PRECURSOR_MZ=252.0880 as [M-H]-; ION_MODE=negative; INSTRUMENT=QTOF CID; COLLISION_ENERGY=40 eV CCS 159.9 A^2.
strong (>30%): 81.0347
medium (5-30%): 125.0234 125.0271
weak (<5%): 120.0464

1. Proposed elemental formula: C12H15NO5
2. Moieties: carboxylic acid, amide, morpholine, furan
3. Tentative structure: Cc1occc1C(=O)N1CCOC(CC(=O)O)C1
4. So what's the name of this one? 2-[4-(2-methylfuran-3-carbonyl)morpholin-2-yl]acetic acid
